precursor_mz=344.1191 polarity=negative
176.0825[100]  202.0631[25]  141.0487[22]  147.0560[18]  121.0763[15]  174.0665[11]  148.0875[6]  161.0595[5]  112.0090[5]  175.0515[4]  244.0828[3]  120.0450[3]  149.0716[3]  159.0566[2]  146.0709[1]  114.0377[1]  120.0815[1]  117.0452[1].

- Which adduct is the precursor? [M-H]-
- Mass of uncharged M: 345.1259
- Formula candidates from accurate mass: C16H19N5O2S (+1.2 ppm), C13H17F6N3O (-3.5 ppm), C21H16FN3O (-4.0 ppm), C12H25ClFN3O3S (-7.4 ppm); 66 CHNOPSFCl formulas within 10 ppm
- What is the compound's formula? C16H19N5O2S
- Which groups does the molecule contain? amide; pyrazole; thiazole; pyrimidine
- Putative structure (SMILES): CCc1nc(NC(=O)Cc2c(C)nc3cc(=O)[nH]n3c2C)sc1C
- Instrument: Bruker timsTOF Pro 2
- Collision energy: 40 eV
- CCS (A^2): 189.0
